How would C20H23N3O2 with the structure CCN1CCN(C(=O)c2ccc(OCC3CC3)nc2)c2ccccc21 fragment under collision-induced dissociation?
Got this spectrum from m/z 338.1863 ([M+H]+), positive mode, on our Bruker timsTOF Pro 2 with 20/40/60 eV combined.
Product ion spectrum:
strong [over 30%]: m/z 284.1398
medium [5 to 30%]: m/z 122.0239 / 124.0395 / 132.0688 / 133.0760 / 134.0845 / 147.0920 / 161.1077 / 162.1151 / 163.1232 / 176.0710 / 242.1292 / 254.0934 / 267.1132 / 338.1865
weak [up to 5%]: m/z 94.0288 / 131.0610 / 160.0997 / 217.1700 / 283.1300
CCS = 186.4
